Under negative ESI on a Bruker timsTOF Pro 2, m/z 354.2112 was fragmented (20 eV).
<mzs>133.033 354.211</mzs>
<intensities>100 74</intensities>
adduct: [M-H]-
formula: C19H33NO3S
precursor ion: C19H32NO3S-
fragments: 133.033 C5H9O2S-
rdbe: 4
groups: amide, sulfone
smiles: O=C(NCC1(C2CCCCC2)CCCCC1)C1CCCCS1(=O)=O
